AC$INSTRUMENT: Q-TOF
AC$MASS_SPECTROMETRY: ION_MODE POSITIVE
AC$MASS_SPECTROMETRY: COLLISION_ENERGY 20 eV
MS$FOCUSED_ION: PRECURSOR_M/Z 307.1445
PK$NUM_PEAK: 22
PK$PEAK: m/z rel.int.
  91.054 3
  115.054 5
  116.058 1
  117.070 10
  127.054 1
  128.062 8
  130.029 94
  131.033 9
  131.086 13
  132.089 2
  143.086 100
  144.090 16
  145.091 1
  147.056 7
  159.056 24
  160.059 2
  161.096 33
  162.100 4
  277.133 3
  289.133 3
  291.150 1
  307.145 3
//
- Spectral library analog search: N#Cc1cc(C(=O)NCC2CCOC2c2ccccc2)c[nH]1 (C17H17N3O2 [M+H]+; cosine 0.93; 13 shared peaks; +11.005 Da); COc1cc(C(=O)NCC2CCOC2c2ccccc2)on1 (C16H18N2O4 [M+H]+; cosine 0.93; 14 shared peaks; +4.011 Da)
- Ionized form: [M+H]+
- State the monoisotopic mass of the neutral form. 306.1368
- Give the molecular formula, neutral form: C19H18N2O2
- Top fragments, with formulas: 161.096 C11H13O+; 159.056 C9H7N2O+; 143.086 C11H11+; 131.086 C10H11+; 130.029 C8H4NO+
- Tentative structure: C1CC(CNC(=O)c2cccc(C#N)c2)C(c2ccccc2)O1
